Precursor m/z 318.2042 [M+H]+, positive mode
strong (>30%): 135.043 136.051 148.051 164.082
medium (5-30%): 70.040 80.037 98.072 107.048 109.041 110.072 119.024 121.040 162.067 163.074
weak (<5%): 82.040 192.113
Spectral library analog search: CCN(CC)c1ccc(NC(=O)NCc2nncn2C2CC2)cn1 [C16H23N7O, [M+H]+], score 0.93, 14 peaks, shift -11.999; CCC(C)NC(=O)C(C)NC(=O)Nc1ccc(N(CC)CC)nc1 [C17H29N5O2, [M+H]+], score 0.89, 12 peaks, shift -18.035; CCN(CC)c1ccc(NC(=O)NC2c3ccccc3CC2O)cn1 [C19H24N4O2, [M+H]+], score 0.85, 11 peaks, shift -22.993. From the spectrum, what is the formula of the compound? C15H23N7O. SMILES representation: c1(NC(=O)NCc2nncn2CC)ccc(N(CC)CC)nc1. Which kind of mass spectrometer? Bruker timsTOF Pro 2. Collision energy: 60 eV. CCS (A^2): 182.9.
